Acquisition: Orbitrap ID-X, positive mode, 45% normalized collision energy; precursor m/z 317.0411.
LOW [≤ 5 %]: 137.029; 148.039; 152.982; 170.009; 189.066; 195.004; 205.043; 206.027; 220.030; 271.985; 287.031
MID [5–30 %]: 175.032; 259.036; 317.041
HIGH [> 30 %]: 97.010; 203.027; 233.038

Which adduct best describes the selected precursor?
[M+H]+
Neutral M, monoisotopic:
316.0340
Write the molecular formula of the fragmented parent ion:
C15H13N2O2S2+
Assigned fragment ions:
233.038 C11H9N2O2S+; 203.027 C10H7N2OS+; 97.010 C5H5S+
Fragment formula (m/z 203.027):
C10H7N2OS+
If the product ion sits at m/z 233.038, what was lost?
C4H4S
State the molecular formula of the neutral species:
C15H12N2O2S2
Double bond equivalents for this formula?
11
Annotated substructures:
aniline nitrogen, benzene ring, thiophene, thiazole
Proposed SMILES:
c1cc(Cc2csc(Nc3ccc4c(c3)OCO4)n2)cs1
